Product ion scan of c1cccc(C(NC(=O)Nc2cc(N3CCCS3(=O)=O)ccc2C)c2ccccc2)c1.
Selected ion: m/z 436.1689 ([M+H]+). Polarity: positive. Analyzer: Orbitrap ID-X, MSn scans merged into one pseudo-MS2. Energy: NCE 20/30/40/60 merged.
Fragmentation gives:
167.085	100
165.070	46
152.062	43
166.078	12
128.062	7
436.169	6
150.046	6
115.054	5
141.070	4
126.046	3
139.054	3
151.054	3
